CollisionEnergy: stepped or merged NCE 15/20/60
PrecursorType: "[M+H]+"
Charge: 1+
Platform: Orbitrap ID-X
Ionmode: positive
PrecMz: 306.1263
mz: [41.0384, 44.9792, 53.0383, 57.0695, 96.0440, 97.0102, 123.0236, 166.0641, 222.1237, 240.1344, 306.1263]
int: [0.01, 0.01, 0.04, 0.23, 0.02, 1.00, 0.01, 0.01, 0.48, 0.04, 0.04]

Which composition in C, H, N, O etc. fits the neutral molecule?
C15H19N3O2S
Give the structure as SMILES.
CC(C)(C)c1noc(C2CC(=O)N(Cc3cccs3)C2)n1
